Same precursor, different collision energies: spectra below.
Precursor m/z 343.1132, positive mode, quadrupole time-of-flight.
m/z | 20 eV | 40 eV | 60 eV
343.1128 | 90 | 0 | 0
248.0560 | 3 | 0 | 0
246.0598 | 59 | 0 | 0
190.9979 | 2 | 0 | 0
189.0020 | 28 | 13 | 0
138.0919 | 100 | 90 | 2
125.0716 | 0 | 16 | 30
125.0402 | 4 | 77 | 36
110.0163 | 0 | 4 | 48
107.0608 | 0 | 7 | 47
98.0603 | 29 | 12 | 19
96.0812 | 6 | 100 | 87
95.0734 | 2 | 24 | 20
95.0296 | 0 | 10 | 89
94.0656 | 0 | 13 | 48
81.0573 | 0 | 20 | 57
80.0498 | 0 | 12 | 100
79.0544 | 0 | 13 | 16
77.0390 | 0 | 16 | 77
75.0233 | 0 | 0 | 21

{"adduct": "[M+H]+", "fragments": "246.0598 C10H13FNO3S+, 189.0020 C7H6FO3S+, 125.0402 C7H6FO+, 110.0163 C6H3FO+, 107.0608 C6H7N2+, 98.0603 C5H8NO+, 96.0812 C6H10N+, 95.0734 C6H9N+", "formula": "C15H19FN2O4S", "smiles": "CCC(NS(=O)(=O)c1ccc(F)c(OC)c1)c1c(C)noc1C", "name": "N-[1-(3,5-dimethyl-1,2-oxazol-4-yl)propyl]-4-fluoro-3-methoxybenzene-1-sulfonamide"}
